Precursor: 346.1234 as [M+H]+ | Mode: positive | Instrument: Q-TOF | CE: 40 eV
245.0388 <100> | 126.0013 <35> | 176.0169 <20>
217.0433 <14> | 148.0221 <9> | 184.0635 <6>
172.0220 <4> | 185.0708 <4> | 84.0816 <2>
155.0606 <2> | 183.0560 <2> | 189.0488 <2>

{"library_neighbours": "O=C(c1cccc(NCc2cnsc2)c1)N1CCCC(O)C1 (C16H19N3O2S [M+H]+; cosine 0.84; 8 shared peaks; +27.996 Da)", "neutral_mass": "345.1147", "candidate_formulas": "C10H25ClN5O2PS (+1.8 ppm), C17H19N3O3S (+4.1 ppm), C14H15N7O4 (-7.0 ppm), C19H20ClNO3 (+8.6 ppm); 70 CHNOPSFCl formulas within 10 ppm", "formula": "C17H19N3O3S", "diagnostic_ions": "84.0816 = tetrahydropyridinium (piperidine type)", "smiles": "C(=O)(Nc1cccc(C(=O)N2CCCC(O)C2)c1)c1csnc1C"}
